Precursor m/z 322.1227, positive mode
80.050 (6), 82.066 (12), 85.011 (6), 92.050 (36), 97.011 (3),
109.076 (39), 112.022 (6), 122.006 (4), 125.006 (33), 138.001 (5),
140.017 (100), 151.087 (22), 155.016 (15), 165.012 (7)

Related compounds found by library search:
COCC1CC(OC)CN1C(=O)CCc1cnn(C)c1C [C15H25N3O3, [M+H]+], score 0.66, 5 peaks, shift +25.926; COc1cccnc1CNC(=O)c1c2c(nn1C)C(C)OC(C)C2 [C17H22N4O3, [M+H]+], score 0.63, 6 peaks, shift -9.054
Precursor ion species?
[M+H]+
Suggest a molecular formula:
C15H19N3O3S
Report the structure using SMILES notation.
C1CC1C(C)(NC(=O)c1sccc1COC)c1noc(C)n1
Which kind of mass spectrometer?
Bruker timsTOF Pro 2
Energy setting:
40 eV
Collision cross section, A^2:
171.0
